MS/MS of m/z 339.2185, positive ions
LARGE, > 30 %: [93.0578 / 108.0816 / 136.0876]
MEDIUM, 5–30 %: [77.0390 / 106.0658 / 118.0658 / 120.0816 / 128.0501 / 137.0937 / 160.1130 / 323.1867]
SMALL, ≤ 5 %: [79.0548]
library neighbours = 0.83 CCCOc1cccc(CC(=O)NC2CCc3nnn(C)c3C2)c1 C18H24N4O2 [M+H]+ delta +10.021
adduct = [M+H]+
candidate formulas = C17H35FOS2 (-0.3 ppm), C20H26N4O (+1.7 ppm), C18H31N2O2P (-3.2 ppm), C15H26F4N4 (+5.5 ppm), C17H36ClO2P (-8.6 ppm); 25 CHNOPSFCl formulas within 10 ppm
formula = C20H26N4O
smiles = n1nn(C)c2c1CCC(C(=O)N1CCc3cc(C(C)(C)C)ccc31)C2
instrument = Bruker timsTOF Pro 2
collision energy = 60 eV
ccs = 194.4
